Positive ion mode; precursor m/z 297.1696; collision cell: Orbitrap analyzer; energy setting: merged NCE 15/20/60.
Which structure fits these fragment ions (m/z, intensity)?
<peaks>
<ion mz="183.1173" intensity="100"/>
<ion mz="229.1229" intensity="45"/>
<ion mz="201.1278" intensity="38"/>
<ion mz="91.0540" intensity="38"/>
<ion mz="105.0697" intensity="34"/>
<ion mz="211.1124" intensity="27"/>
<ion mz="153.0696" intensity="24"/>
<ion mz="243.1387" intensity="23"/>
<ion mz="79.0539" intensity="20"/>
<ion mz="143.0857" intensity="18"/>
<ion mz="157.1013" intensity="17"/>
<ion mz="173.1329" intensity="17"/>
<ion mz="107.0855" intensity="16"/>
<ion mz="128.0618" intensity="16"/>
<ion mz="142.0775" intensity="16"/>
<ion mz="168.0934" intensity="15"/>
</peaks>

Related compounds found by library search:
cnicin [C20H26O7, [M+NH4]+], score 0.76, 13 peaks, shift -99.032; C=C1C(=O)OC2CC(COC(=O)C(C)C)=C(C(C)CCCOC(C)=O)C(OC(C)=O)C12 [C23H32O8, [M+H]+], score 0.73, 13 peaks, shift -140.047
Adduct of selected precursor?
[M+H]+
Formula:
C16H24O5
Key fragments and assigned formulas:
229.1229 C15H17O2+, 201.1278 C14H17O+, 183.1173 C14H15+
DBE:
5
Chemical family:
Sesquiterpenoids
Detected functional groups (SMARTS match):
ester, alcohol, methoxy
Which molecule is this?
METHYL 2-[4-ETHENYL-2,6-DIHYDROXY-3-(3-HYDROXYPROP-1-EN-2-YL)-4-METHYLCYCLOHEXYL]PROP-2-ENOATE
Report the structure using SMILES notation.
C=C(C(=O)OC)C1C(O)CC(C)(C=C)C(C(=C)CO)C1O
